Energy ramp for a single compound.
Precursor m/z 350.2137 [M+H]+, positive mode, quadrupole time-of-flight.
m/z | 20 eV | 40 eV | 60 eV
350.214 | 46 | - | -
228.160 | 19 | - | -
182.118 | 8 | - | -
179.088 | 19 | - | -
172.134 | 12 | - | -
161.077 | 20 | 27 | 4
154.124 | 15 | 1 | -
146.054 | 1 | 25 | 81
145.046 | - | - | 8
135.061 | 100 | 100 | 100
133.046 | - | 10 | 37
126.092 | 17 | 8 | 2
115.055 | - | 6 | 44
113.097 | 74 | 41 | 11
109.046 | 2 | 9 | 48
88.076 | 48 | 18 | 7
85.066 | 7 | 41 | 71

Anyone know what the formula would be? C20H28FNO3. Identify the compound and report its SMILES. CCOC1(C(=O)N(C)C2CCOC(c3ccc(F)cc3)C2)CCCC1.
